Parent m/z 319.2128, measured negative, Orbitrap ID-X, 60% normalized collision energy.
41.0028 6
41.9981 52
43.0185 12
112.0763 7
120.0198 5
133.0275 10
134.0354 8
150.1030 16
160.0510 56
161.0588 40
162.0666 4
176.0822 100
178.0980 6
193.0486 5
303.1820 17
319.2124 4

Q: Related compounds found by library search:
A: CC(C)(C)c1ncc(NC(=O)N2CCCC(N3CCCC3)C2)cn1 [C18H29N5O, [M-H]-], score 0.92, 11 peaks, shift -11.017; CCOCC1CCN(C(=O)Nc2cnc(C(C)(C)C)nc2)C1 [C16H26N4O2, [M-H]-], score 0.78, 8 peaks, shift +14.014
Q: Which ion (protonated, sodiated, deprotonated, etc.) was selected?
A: [M-H]-
Q: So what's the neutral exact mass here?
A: 320.2212
Q: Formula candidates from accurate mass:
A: C17H28N4O2 (-3.6 ppm), C15H27F3N4 (+4.0 ppm), C13H24N10 (+4.8 ppm), C17H33FO2S (+4.8 ppm); 8 CHNOPSFCl formulas within 5 ppm
Q: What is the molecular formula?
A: C17H28N4O2
Q: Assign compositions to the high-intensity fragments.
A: 303.1820 C16H23N4O2-, 176.0822 C9H10N3O-, 161.0588 C8H7N3O-, 160.0510 C8H6N3O-, 150.1030 C8H12N3-, 133.0275 C6H3N3O-, 43.0185 C2H3O-, 41.9981 CNO-
Q: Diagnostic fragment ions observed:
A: 41.9981 = cyanate
Q: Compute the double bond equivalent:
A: 6
Q: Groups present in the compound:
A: urea; piperidine; pyrimidine
Q: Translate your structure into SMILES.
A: CCOCC1CCCN(C(=O)Nc2cnc(C(C)(C)C)nc2)C1
